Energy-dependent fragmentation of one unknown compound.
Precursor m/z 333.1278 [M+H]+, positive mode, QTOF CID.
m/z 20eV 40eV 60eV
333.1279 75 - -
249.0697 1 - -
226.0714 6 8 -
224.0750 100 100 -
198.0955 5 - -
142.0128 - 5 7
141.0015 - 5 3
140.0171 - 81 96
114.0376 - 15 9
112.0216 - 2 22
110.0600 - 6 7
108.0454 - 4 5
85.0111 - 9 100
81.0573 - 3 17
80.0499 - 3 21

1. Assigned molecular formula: C17H20N2O3S
2. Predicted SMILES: Cc1cc(NC(=O)C(C)(C)C)sc1C(=O)Nc1ccccc1O
